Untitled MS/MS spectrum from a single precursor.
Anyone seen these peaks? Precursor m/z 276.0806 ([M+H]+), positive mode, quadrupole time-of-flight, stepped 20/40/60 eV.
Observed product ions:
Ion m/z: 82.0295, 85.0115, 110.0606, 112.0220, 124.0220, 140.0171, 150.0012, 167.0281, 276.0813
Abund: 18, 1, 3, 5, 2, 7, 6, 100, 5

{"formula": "C13H13N3O2S", "smiles": "s1cc(C)c2ncn(Cc3conc3CC)c(=O)c12"}
